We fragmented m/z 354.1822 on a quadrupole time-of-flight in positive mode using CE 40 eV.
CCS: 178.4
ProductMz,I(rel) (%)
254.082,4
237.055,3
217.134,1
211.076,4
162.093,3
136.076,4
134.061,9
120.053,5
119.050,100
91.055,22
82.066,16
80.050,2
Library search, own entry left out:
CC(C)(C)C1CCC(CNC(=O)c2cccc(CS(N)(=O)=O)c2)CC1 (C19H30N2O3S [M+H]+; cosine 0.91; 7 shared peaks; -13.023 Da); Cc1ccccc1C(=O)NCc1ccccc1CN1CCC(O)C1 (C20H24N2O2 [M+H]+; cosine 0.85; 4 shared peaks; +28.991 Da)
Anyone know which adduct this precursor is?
[M+H]+
Formula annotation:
C20H23N3O3
What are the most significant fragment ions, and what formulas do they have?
254.082 C15H12NO3+; 211.076 C14H11O2+; 162.093 C10H12NO+; 136.076 C8H10NO+; 134.061 C8H8NO+; 119.050 C8H7O+; 91.055 C7H7+; 82.066 C5H8N+
Predicted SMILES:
c1cccc(C(N)=O)c1OCc1cccc(C(=O)N2CCC(N)CC2)c1
